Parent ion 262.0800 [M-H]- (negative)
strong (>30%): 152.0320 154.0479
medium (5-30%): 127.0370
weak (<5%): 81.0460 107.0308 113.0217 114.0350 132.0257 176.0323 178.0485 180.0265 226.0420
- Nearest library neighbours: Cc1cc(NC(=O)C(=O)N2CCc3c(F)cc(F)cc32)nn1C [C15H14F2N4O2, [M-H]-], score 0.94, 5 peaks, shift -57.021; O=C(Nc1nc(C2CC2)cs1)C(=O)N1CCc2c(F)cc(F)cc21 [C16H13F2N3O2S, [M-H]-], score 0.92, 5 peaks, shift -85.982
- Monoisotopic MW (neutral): 263.0870
- Molecular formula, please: C13H11F2N3O
- Proposed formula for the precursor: C13H10F2N3O-
- Write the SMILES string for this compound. n1[nH]c(C(=O)N2CCc3c(F)cc(F)cc32)cc1C
- Instrument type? Bruker timsTOF Pro 2
- Which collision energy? 40 eV
- CCS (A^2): 155.8
